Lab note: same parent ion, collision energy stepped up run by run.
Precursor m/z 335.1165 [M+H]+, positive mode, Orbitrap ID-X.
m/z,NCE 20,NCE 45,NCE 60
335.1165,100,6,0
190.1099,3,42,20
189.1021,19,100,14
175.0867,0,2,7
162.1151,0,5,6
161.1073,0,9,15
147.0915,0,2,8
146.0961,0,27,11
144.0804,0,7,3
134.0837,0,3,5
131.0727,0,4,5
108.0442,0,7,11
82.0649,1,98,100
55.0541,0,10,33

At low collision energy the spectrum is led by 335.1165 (C15H19N4O3S+); at high energy, 82.0649 (C5H8N+) takes over.
Question: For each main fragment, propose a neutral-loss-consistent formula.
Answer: 190.1099 C11H14N2O+, 189.1021 C11H13N2O+, 161.1073 C10H13N2+, 146.0961 C10H12N+, 82.0649 C5H8N+, 55.0541 C4H7+
Question: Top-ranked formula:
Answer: C15H18N4O3S
Question: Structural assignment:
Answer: c1(NS(=O)(=O)c2cnn(C)c2)ccc(N2CCCCC2=O)cc1
